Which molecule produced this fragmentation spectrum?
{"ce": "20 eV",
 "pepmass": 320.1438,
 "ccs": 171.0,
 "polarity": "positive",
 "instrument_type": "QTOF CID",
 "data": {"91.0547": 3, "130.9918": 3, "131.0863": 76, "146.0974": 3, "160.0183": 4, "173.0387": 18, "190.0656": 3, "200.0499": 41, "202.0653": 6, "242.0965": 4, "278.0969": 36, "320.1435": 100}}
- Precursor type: [M+H]+
- So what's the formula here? C16H21N3O2S
- Detected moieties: sulfonamide; benzene ring; pyrrolidine; pyrazole
- Please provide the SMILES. CC(C)n1cc(S(=O)(=O)N2CCCC2c2ccccc2)cn1
